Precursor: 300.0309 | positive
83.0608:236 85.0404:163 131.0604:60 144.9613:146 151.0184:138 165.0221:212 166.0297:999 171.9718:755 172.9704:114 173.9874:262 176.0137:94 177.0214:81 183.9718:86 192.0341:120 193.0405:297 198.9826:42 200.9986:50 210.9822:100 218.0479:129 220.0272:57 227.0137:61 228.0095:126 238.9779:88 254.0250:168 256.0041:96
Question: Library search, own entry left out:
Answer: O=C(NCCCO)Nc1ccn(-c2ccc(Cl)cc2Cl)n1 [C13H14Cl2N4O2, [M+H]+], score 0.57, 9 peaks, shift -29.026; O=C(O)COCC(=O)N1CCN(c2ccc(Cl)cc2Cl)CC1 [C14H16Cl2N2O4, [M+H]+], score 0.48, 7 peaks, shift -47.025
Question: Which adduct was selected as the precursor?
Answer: [M+H]+
Question: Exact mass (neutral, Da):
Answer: 299.0228
Question: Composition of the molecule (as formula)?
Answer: C12H11Cl2N3O2
Question: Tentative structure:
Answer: CC(O)C(=O)Nc1cnn(-c2ccc(Cl)cc2Cl)c1
Question: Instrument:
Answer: Bruker timsTOF Pro 2
Question: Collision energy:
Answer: 40 eV
Question: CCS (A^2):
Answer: 168.7
